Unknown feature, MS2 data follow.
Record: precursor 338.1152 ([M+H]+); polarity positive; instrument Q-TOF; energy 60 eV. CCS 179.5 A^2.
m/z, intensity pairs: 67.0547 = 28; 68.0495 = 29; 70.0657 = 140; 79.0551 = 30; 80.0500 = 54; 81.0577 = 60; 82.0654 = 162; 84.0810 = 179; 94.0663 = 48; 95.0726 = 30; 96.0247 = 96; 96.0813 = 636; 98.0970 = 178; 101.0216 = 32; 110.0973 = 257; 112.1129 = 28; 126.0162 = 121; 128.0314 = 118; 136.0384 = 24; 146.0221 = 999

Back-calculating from [M+H]+, 338.1152 - 1.0073 yields a neutral mass of 337.1079 Da.
Mass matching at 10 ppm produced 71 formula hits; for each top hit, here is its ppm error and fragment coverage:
C21H14F3N +0.3 ppm, 100%
C15H16FN3O5 +1.6 ppm, 100%
C12H17F2N3O6 -1.8 ppm, 100%
C13H18F3N3O2S +2.2 ppm, 100%
Although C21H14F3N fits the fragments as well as C13H18F3N3O2S does, the formula is C13H18F3N3O2S (+2.2 ppm, RDBE 5).
My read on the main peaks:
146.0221 C6H3F3N+, loss of C7H16N2O2S
110.0973 C7H12N+, loss of C6H7F3N2O2S
98.0970 C6H12N+, loss of C7H7F3N2O2S
96.0813 C6H10N+, loss of C7H9F3N2O2S
84.0810 C5H10N+, loss of C8H9F3N2O2S; tetrahydropyridinium (piperidine type)
82.0654 C5H8N+, loss of C8H11F3N2O2S
70.0657 C4H8N+, loss of C9H11F3N2O2S
Assigned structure c1(C(F)(F)F)ccc(S(=O)(=O)NCC2CCCN(C)C2)cn1; molecular formula C13H18F3N3O2S.
